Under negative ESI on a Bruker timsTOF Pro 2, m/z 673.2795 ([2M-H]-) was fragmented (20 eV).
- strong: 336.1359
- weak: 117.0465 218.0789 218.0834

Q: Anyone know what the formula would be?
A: C19H19N3O3
Q: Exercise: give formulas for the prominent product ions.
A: 336.1359 C19H18N3O3-
Q: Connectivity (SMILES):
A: O=C(CCn1cnc2ccccc21)NC(Cc1ccccc1)C(=O)O
